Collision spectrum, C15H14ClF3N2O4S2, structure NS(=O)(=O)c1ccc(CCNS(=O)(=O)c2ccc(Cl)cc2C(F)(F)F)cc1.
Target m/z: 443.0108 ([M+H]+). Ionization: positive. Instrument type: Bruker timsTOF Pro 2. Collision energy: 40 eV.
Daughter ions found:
```
  123.061; 11
  226.954; 34
  233.058; 8
  234.064; 11
  242.949; 21 <C7H3ClF3O2S+>
  269.034; 100
  271.976; 12
  285.029; 24
```
CCS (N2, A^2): 186.4
